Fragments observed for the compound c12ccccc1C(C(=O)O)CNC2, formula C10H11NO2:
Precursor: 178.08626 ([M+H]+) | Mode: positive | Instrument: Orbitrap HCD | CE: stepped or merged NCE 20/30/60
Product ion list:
mz,intensity,formula
132.08066,100,C9H10N+
130.06546,45,C9H8N+
178.08640,32,C10H12NO2+
86.00370,20,
103.05453,18,C8H7+
106.99978,14,
117.05773,13,C8H7N+
